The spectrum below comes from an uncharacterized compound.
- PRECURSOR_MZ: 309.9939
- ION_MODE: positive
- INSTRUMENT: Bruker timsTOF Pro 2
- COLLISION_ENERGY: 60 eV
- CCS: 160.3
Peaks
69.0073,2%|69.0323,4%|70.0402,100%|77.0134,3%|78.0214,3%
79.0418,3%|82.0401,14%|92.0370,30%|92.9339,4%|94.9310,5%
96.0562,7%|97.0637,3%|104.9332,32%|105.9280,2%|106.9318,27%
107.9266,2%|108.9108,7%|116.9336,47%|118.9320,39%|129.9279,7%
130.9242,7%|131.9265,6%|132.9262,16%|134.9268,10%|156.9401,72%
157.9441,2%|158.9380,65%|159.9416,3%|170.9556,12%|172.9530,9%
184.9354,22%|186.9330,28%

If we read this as [M+H]+, the neutral should be 309.9939 - 1.0073 = 308.9866 Da.
Allowing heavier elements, C10H8BrN5O2 fits at +1.6 ppm (RDBE 9).
My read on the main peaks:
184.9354 C5H2BrN2O+, loss of C5H7N3O
116.9336 C3H2Br+, loss of C7H7N5O2
92.0370 C5H4N2+, loss of C5H5BrN3O2
82.0401 C3H4N3+, loss of C7H5BrN2O2
70.0402 C2H4N3+, loss of C8H5BrN2O2
Each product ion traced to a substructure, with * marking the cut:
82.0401 *Cn1cncn1
70.0402 *n1cncn1
Top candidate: 3-(5-bromofuran-2-yl)-5-[2-(1H-1,2,4-triazol-1-yl)ethyl]-1,2,4-oxadiazole, C10H8BrN5O2, SMILES Brc1ccc(-c2noc(CCn3cncn3)n2)o1
